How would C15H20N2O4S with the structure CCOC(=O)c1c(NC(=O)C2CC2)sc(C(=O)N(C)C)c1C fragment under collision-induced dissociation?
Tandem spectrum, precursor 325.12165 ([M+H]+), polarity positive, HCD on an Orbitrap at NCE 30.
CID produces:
strong (>30%): 72.04422 [C3H6NO+] 212.03764 [C9H10NO3S+] 280.06403 [C13H14NO4S+]
medium (5-30%): 69.03335 [C4H5O+] 208.04285 [C10H10NO2S+] 211.05368 [C9H11N2O2S+] 234.02187 [C11H8NO3S+] 236.07419 [C12H14NO2S+] 257.09543 [C11H17N2O3S+] 279.08014 [C13H15N2O3S+] 325.12180 [C15H21N2O4S+]
weak (<5%): 140.01627
